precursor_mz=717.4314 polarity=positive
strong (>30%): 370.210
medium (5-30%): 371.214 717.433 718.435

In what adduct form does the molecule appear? [2M+Na]+
State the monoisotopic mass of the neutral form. 347.2209
Elemental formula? C19H29N3O3
Which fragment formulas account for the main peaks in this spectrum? 370.210 C19H29N3NaO3+
Which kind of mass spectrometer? Bruker timsTOF Pro 2
Energy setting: 20 eV
Collision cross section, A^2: 260.4
